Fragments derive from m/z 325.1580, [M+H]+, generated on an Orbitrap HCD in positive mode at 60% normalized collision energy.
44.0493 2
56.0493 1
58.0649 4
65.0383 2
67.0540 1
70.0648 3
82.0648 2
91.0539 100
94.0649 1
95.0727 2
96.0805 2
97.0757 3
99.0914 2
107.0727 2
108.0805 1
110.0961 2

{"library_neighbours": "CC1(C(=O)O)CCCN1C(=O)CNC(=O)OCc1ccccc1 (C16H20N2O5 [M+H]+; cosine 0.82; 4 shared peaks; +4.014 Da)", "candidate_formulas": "C16H24N2O3S (-0.1 ppm), C16H21F5O (-1.6 ppm), C9H24N8OS2 (-2.2 ppm), C17H17FN6 (+2.6 ppm); 19 CHNOPSFCl formulas within 5 ppm", "formula": "C16H24N2O3S", "fragments": "91.0539 C7H7+, 58.0649 C3H8N+", "smiles": "O=S(=O)(Cc1ccccc1)N1CCN(CC(O)C2CC2)CC1"}
